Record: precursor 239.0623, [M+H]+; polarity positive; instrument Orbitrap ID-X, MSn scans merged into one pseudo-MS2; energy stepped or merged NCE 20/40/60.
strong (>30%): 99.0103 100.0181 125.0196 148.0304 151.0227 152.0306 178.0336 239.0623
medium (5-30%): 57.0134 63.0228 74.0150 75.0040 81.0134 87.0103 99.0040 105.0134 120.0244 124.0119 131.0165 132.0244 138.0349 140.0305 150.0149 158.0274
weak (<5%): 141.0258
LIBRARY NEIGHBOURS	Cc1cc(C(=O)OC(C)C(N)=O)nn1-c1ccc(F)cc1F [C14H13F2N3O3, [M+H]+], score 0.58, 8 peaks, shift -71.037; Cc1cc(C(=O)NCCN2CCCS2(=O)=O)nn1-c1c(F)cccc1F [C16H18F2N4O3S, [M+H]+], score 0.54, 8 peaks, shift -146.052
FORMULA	C11H8F2N2O2
RDBE	8
SMILES	Cc1cc(C(=O)O)nn1-c1c(F)cccc1F
